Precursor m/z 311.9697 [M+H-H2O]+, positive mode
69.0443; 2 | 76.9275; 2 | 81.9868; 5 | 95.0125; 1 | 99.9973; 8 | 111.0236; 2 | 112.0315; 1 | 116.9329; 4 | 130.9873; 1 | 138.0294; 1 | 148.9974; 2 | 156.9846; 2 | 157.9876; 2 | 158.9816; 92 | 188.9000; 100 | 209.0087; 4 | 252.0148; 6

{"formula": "C12H12BrNO3S", "instrument": "Orbitrap ID-X", "collision_energy": "NCE 60"}
